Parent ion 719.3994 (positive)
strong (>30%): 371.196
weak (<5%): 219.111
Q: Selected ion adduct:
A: [2M+Na]+
Q: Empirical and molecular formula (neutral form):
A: C19H28N2O4
Q: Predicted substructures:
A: amide; methoxy; tertiary amine; benzene ring; pyrrolidine
Q: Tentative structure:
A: COc1ccc(CN2CC(OC)CC2C(=O)N2CCCC2)c(OC)c1
Q: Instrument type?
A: Bruker timsTOF Pro 2
Q: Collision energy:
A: 60 eV
Q: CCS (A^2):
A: 257.6
